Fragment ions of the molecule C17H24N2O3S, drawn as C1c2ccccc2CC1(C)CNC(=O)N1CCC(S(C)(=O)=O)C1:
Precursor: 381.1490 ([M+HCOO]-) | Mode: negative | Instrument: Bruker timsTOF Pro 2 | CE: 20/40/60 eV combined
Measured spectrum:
**strong, >30%** 78.987 [CH3O2S-],335.144 [C17H23N2O3S-]
**medium, 5-30%** 203.120 [C12H15N2O-],381.150
**weak, <5%** 63.963 [O2S-]
